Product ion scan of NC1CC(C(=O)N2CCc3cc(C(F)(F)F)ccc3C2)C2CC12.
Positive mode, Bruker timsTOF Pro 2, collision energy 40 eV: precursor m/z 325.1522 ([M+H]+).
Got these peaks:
81.070 [29]
160.057 [28]
165.052 [256]
185.058 [828]
188.052 [25]
190.047 [40]
200.069 [73]
202.085 [39]
208.058 [327]
210.053 [372]
228.064 [999]
308.126 [29]
Collision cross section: 179.4
